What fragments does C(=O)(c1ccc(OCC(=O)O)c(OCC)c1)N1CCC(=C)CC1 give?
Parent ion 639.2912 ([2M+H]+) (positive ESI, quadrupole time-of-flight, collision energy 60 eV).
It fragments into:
DOMINANT (over 30%): 223.0608 [C11H11O5+],320.1487 [C17H22NO5+]
INTERMEDIATE (5 to 30%): 95.0491 [C6H7O+],96.0808 [C6H10N+],124.0760 [C7H10NO+]
MINOR (up to 5%): 165.0550 [C9H9O3+],195.0295 [C9H7O5+],246.1137 [C14H16NO3+]
Collision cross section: 242.8
